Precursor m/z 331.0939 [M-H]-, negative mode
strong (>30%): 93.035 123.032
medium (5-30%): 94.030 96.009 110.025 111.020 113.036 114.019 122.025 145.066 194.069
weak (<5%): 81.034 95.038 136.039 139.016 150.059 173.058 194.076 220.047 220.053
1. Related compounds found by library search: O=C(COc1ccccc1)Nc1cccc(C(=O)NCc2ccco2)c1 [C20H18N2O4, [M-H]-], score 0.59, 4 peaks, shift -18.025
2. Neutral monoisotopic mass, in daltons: 332.1008
3. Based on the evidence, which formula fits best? C16H16N2O6
4. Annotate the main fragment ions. 145.066 C10H9O-, 123.032 C6H5NO2-, 114.019 C4H4NO3-, 113.036 C4H5N2O2-, 111.020 C4H3N2O2-, 110.025 C5H4NO2-, 94.030 C5H4NO-, 93.035 C6H5O-
5. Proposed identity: 3-carbamoyl-2-{[5-(phenoxymethyl)furan-2-yl]formamido}propanoic acid
6. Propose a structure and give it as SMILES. NC(=O)CC(NC(=O)c1ccc(COc2ccccc2)o1)C(=O)O
7. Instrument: Bruker timsTOF Pro 2
8. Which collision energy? 40 eV
9. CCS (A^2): 181.0
